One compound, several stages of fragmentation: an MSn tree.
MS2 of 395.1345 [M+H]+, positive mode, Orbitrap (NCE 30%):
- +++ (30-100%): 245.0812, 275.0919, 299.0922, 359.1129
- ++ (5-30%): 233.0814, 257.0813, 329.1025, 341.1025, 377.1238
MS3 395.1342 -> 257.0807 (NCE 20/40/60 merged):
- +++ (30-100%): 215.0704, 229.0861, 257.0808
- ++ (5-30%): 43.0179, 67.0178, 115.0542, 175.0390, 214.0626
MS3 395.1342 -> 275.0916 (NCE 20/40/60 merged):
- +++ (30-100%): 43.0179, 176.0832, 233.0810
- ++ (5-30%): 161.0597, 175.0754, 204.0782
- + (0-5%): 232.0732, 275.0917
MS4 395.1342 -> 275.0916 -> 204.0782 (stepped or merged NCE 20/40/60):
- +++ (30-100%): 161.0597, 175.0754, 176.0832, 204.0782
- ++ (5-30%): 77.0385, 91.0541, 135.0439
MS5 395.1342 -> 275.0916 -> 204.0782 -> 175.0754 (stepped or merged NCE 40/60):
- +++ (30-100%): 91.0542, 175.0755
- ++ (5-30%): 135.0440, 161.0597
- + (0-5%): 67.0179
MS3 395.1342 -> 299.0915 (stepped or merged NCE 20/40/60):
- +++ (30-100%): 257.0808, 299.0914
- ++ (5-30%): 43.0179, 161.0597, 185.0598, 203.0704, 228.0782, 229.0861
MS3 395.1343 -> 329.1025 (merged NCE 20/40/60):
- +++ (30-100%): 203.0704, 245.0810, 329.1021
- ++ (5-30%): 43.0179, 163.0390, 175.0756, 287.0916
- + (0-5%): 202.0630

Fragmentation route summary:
C19H23O9+ -(C4H10O5)-> C15H13O4+
C19H23O9+ -(C4H8O4)-> C15H15O5+ -(C3H3O2)-> C12H12O3+ -(CHO)-> C11H11O2+
C19H23O9+ -(C2H8O4)-> C17H15O5+
C19H23O9+ -(CH6O3)-> C18H17O6+
{"formula": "C19H22O9", "class": "Carbohydrates and carbohydrate conjugates", "np_class": "Polyketides > Chromanes", "smiles": "CC(=O)Cc1cc(=O)c2c(C)cc(O)c(C3OC(CO)C(O)C(O)C3O)c2o1", "name": "Aloeresin B"}
